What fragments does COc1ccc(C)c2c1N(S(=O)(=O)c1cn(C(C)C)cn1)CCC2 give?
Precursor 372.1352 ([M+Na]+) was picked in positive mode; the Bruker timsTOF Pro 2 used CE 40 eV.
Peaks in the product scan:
m/z | интенсивность | отнесение
:-: | :-: | :-:
91.029 | 3 | C5H3N2+
109.046 | 3 | 
132.064 | 12 | 
133.074 | 100 | C6H10N2Na+
144.084 | 5 | 
148.080 | 3 | 
176.097 | 2 | 
176.105 | 5 | 
176.108 | 5 | C11H14NO+
184.074 | 45 | C10H11NNaO+
184.079 | 6 | C9H14NOS+
197.034 | 3 | 
198.092 | 5 | 
199.097 | 14 | C11H14NNaO+
199.103 | 4 | 
199.107 | 2 | 
277.151 | 3 | 
